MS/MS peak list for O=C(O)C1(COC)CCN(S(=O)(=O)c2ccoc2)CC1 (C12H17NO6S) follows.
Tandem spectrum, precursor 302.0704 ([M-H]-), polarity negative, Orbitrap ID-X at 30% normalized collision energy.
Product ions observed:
-----
63.9625	0.02;
64.9702	0.04;
75.0088	0.02;
94.0663	0.23;
130.9811	0.03;
145.9919	0.08;
158.0282	0.05;
226.0543	1.00;
302.0704	0.05
-----
